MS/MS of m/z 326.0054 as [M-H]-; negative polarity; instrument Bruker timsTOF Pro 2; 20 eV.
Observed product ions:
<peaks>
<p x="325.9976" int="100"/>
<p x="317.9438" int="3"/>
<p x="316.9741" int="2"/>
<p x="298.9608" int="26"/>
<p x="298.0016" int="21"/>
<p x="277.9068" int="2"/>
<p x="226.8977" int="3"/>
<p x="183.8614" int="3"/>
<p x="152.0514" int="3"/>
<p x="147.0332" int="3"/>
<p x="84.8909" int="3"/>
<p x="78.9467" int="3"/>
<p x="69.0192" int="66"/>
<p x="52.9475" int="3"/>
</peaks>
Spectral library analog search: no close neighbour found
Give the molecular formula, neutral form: C11H11BrFN5O
Total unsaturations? 8
SMILES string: Cc1c(Br)cc(F)cc1C(=O)NCCn1cnnn1
What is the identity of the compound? 3-bromo-5-fluoro-2-methyl-N-[2-(1H-1,2,3,4-tetrazol-1-yl)ethyl]benzamide
